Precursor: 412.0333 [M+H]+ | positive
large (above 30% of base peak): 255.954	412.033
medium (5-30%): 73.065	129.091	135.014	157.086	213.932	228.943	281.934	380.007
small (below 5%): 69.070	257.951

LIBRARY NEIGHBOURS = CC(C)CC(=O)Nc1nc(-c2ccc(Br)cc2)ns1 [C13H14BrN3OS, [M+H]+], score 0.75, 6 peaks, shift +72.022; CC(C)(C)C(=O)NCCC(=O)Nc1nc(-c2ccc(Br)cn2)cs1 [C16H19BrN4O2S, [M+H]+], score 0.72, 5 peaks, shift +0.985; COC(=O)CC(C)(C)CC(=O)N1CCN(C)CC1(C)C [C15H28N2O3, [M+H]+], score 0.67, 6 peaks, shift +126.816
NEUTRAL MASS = 411.0252
FORMULA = C16H18BrN3O3S
FRAGMENTS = 380.007 C15H15BrN3O2S+, 281.934 C9H5BrN3OS+, 255.954 C8H7BrN3S+, 157.086 C8H13O3+, 129.091 C7H13O2+, 73.065 C4H9O+, 69.070 C5H9+
GROUPS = ester, amide, methoxy, pyridine, thiazole, aryl bromide
SMILES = COC(=O)CC(C)(C)CC(=O)Nc1nc(-c2ccc(Br)cn2)cs1
INSTRUMENT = Bruker timsTOF Pro 2
COLLISION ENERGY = stepped 20/40/60 eV
CCS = 188.9
